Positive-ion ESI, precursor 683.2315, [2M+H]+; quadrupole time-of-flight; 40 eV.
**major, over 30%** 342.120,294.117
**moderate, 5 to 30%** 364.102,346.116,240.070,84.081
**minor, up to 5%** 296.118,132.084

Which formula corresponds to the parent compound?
C16H23NO3S2
Total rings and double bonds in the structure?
6
Give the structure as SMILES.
c1cc(CC(=O)N2CCCC2CSC)cc(S(=O)(=O)CC)c1
